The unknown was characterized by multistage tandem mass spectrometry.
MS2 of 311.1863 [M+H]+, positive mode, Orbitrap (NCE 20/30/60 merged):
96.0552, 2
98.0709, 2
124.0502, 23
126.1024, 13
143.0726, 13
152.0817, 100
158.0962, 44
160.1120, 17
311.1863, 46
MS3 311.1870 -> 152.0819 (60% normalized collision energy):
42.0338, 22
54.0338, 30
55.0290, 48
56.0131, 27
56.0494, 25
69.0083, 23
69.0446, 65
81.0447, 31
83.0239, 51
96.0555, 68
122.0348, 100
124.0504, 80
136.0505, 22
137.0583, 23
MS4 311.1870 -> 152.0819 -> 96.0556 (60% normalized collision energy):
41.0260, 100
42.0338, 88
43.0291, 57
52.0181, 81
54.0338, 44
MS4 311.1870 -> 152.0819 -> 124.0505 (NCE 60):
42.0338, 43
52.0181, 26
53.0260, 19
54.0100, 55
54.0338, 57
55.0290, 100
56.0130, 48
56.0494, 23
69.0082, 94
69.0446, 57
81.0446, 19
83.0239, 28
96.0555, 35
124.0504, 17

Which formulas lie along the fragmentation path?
C18H23N4O+ -(C11H13N)-> C7H10N3O+ -(C3H4O)-> C4H6N3+
C18H23N4O+ -(C11H13N)-> C7H10N3O+ -(C2H4)-> C5H6N3O+
Write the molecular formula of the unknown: C18H22N4O. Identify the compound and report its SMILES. CCc1cc(NC(=O)C(C)c2cn(C)c3ccccc23)n(C)n1.
